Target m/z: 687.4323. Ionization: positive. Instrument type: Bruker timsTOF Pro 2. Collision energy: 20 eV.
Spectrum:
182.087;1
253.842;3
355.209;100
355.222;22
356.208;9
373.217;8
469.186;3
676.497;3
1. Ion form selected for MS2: [2M+Na]+
2. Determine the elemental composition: C18H28N4O2
